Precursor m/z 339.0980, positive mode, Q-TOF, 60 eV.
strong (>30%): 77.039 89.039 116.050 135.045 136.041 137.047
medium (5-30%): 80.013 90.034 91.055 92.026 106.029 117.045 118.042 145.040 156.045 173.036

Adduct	[M+H]+
Formula	C18H14N2O5
Smiles	c12ccc(NC(=O)c3cc(-c4ccccc4OC)on3)cc1OCO2
